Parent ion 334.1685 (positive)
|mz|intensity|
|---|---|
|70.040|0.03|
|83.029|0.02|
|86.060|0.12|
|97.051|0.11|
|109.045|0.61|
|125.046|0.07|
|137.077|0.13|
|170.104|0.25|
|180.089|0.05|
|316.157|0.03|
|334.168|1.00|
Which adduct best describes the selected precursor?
[M+H]+
Q: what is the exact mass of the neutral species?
333.1601
Composition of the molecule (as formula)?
C16H20FN5O2
Equivalents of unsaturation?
9
SMILES:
CCC(C(=O)Nc1ncn(CC(=O)N(C)C)n1)c1ccc(F)cc1
MS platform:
Bruker timsTOF Pro 2
Energy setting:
stepped 20/40/60 eV
CCS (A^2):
185.3
